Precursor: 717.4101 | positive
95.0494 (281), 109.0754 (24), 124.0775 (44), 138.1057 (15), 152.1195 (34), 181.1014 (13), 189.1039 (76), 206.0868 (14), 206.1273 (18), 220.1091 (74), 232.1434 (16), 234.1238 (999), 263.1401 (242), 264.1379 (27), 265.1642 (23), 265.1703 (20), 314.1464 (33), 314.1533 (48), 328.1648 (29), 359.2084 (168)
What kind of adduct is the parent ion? [2M+H]+
Which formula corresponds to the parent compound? C19H26N4O3
Which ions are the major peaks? 359.2084 C19H27N4O3+; 263.1401 C14H19N2O3+; 234.1238 C12H16N3O2+; 220.1091 C11H14N3O2+; 189.1039 C11H13N2O+; 152.1195 C8H14N3+; 124.0775 C7H10NO+; 95.0494 C6H7O+
Total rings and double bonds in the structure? 9
Annotated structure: CCN1C(=O)CC(C(=O)N(C)Cc2occc2C)C1c1cnn(C)c1C
MS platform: Bruker timsTOF Pro 2
Which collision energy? 40 eV
Collision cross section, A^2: 274.8
